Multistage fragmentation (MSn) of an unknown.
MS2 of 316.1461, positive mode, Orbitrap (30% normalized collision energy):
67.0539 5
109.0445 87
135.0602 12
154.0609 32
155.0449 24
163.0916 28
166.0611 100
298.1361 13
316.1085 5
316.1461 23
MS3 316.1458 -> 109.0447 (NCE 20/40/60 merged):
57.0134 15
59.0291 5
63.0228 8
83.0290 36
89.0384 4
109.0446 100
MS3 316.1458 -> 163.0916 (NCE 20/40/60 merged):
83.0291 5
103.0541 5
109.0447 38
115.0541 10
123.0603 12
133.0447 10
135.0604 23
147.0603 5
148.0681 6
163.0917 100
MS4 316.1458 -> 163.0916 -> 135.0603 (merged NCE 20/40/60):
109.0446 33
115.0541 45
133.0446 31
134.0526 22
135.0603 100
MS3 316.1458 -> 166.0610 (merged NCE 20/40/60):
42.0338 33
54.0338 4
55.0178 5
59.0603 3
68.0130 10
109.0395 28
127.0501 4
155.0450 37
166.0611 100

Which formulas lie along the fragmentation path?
C17H19FN3O2+ -(C10H13N3O2)-> C7H6F+
C17H19FN3O2+ -(C6H7N3O2)-> C11H12F+ -(C2H4)-> C9H8F+
C17H19FN3O2+ -(C10H11F)-> C7H8N3O2+
Ionized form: [M+H]+
Predicted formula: C17H18FN3O2
Report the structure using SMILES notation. C(=O)(c1cc(OC)ncn1)N1CCCC1Cc1ccc(F)cc1
